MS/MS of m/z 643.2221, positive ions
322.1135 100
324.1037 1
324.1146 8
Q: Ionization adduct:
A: [2M+H]+
Q: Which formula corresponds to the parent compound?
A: C14H16FN5OS
Q: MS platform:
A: Bruker timsTOF Pro 2
Q: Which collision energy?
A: 20 eV
